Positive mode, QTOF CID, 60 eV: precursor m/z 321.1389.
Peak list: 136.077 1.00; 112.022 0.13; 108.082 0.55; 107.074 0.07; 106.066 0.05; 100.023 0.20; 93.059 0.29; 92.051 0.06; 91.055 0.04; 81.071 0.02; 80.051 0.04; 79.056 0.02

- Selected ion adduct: [M+H]+
- Based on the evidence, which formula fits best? C15H20N4O2S
- Suggested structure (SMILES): O=C(NCc1c(C)cc(C)[nH]c1=O)N(C)Cc1cnc(C)s1
